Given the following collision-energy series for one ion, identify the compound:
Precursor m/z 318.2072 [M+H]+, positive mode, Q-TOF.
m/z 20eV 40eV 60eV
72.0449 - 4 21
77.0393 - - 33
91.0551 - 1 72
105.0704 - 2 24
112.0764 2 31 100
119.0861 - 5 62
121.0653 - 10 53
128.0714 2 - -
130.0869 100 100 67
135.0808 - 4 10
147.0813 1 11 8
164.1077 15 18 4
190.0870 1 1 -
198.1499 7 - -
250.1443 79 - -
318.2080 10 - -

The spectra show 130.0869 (C6H12NO2+) as the strongest signal at low energy, with 112.0764 (C6H10NO+) taking its place at high energy.
1. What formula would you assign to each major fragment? 250.1443 C14H20NO3+, 164.1077 C10H14NO+, 147.0813 C10H11O+, 135.0808 C9H11O+, 130.0869 C6H12NO2+, 121.0653 C8H9O+, 119.0861 C9H11+, 112.0764 C6H10NO+
2. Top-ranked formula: C19H27NO3
3. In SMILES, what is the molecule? CCC(OC1CCCC1)C(=O)N1CCOc2ccc(C)cc2C1
